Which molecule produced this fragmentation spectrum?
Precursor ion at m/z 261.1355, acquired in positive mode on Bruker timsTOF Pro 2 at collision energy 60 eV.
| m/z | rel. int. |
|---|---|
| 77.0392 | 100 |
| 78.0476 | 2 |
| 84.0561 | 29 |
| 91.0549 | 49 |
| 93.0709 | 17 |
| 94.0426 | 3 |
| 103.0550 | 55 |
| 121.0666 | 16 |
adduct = [M+H]+
formula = C13H16N4O2
smiles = CC(c1cccc(O)c1)N(C)C(=O)c1cnnn1C
